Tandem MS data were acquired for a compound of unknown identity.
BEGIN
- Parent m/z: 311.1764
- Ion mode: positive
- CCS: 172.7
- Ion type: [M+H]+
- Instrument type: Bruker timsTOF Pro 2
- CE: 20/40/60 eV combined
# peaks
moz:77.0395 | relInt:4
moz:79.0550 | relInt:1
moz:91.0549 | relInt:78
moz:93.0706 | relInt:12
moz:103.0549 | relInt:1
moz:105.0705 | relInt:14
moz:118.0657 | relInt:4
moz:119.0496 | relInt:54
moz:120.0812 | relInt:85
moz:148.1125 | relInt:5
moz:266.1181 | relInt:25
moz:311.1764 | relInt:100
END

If [M+H]+ is correct, the neutral compound is 311.1764 - 1.0073 = 310.1691 Da.
Formula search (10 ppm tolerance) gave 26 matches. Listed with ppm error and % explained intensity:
C16H23FN2O3 -0.5 ppm, 90%
C19H22N2O2 +3.2 ppm, 98%
C16H26N2O2S -7.7 ppm, 90%
Formula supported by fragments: C19H22N2O2, +3.2 ppm, RDBE 10.
Major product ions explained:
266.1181 C17H16NO2+, loss of dimethylamine or ethylamine (C2H7N)
148.1125 C10H14N+, loss of C9H9NO2
120.0812 C8H10N+, loss of C11H13NO2
119.0496 C8H7O+, loss of C11H16N2O
118.0657 C8H8N+, loss of C11H15NO2
105.0705 C8H9+, loss of C11H14N2O2
93.0706 C7H9+, loss of C12H14N2O2
91.0549 C7H7+, loss of C12H16N2O2; benzyl/tropylium
77.0395 C6H5+, loss of C13H18N2O2; phenyl
These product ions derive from CN(C)Cc1ccccc1CNC(=O)C1COc2ccccc21, molecular formula C19H22N2O2.
